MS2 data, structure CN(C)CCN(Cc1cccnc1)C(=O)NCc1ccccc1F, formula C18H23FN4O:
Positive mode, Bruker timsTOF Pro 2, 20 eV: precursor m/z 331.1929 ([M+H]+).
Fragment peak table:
72.0808 128 C4H10N+
135.0923 102
180.1504 999
286.1354 315 C16H17FN3O+
331.1932 104 C18H24FN4O+
CCS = 177.0
